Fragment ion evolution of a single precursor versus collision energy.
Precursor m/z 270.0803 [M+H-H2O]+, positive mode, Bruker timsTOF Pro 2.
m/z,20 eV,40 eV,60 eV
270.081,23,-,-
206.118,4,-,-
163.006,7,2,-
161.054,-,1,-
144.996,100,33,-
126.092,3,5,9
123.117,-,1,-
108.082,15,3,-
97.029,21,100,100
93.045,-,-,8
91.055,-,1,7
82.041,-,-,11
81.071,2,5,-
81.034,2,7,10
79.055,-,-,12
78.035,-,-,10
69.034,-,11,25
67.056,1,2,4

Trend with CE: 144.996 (C5H5O3S+) dominant early, 97.029 (C5H5O2+) dominant late.
Fragments: 144.996 C5H5O3S+; 108.082 C7H10N+; 97.029 C5H5O2+; 82.041 C5H6O+; 81.034 C5H5O+; 79.055 C6H7+; 69.034 C4H5O+
Formula: C12H17NO5S
Smiles: C1C(CC(=O)O)CCC1NS(=O)(=O)c1ccc(C)o1
